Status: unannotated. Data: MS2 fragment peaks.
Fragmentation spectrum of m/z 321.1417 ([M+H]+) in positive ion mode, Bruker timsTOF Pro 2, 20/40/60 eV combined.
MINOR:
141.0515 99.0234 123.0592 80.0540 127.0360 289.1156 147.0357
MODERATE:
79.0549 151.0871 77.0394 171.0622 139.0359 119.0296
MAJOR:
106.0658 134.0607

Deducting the [M+H]+ adduct from the precursor gives 321.1417 - 1.0073 = 320.1344 Da.
Within 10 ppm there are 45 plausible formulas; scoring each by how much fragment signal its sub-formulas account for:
C14H19F3N2O3 -1.1 ppm, 85%
C17H18F2N2O2 +2.5 ppm, 92%
C17H21FN2OS -4.5 ppm, 80%
C10H15F3N8O +7.3 ppm, 88%
C14H22F2N2O2S -8.1 ppm, 86%
The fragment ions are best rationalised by C17H18F2N2O2 (delta +2.5 ppm, RDBE 9).
What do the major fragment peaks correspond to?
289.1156 C16H15F2N2O+, loss of methanol (CH4O)
171.0622 C9H9F2O+, loss of C8H10N2O
151.0871 C8H11N2O+, loss of C9H8F2O
141.0515 C8H7F2+, loss of C9H12N2O2
139.0359 C8H5F2+, loss of C9H14N2O2
127.0360 C7H5F2+, loss of C10H14N2O2
123.0592 C8H8F+, loss of C9H11FN2O2
119.0296 C8H4F+, loss of C9H15FN2O2
Which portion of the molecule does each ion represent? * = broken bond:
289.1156 *CC(NC(=O)c1[nH]ccc1C1CC1)c1ccc(F)c(F)c1
171.0622 *C(COC)c1ccc(F)c(F)c1
151.0871 *NC(=O)c1[nH]ccc1C1CC1
141.0515 *CC(*)c1ccc(F)c(F)c1
Conclusion: 3-cyclopropyl-N-[1-(3,4-difluorophenyl)-2-methoxyethyl]-1H-pyrrole-2-carboxamide, C17H18F2N2O2, Fc1ccc(C(COC)NC(=O)c2[nH]ccc2C2CC2)cc1F.
Spatial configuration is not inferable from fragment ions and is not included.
